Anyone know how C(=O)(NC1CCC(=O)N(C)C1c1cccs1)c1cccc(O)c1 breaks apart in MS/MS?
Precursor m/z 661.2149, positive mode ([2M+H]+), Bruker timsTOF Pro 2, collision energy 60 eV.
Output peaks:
above 30% of base peak:
121.0288 [C7H5O2+]	193.0794 [C10H13N2S+]	194.0644 [C10H12NOS+]
below 5%:
97.0098 [C5H5S+]	155.1154
Ion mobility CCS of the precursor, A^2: 253.7
